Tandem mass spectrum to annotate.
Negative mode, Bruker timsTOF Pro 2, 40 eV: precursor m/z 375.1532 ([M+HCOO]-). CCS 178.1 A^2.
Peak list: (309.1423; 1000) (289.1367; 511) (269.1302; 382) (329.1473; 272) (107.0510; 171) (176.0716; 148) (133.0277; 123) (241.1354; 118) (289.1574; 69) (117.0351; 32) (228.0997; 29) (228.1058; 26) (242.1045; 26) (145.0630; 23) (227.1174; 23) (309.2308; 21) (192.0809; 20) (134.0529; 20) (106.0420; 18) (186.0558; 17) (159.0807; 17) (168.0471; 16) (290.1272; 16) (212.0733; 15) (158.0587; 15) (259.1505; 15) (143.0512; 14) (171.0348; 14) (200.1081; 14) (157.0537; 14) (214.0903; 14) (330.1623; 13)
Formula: C16H21F3N2O2
Smiles: CC1CN(CC(F)(F)F)CCN(C(=O)Cc2cccc(O)c2)C1
Name: 2-(3-hydroxyphenyl)-1-[6-methyl-4-(2,2,2-trifluoroethyl)-1,4-diazepan-1-yl]ethan-1-one
